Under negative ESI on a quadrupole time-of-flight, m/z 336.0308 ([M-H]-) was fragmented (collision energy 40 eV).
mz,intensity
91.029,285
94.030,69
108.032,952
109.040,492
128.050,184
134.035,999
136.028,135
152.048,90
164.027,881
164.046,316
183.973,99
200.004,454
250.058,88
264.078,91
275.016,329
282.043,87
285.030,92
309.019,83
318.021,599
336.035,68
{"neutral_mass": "337.0385", "candidate_formulas": "C15H13Cl2N3O2 (-1.2 ppm), C9H10F2N5O5P (-2.0 ppm), C11H14ClFN3O4P (-4.1 ppm), C15H9F2NO6 (-5.1 ppm); 99 CHNOPSFCl formulas within 10 ppm", "formula": "C15H13Cl2N3O2", "neutral_losses": "H2O (water) to 318.021", "rdbe": "10", "smiles": "NC(=O)c1c[nH]c(C(=O)N2CCc3cc(Cl)cc(Cl)c3C2)c1"}
